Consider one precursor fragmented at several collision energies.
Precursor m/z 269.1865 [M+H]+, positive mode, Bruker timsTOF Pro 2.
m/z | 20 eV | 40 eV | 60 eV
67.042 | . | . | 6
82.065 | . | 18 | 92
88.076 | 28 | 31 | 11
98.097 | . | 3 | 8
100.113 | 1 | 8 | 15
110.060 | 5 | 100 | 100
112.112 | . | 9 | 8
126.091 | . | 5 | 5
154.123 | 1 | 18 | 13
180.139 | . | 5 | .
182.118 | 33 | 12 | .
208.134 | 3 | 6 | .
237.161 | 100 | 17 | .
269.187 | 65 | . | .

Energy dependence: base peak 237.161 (C13H21N2O2+) at low CE -> 110.060 (C6H8NO+) at high CE.
Molecular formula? C14H24N2O3
SMILES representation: COCCN1CC(C(=O)N2CCCC(C)C2)CC1=O
